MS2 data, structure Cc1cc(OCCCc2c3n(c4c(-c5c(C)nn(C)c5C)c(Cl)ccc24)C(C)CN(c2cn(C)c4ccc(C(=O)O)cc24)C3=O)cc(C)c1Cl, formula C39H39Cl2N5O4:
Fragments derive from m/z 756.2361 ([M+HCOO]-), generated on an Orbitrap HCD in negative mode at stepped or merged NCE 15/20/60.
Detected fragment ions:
strong (>30%): 155.027 [C8H8ClO-] 710.228 [C39H38Cl2N5O4-]
medium (5-30%): 298.112 [C17H17ClN3-]
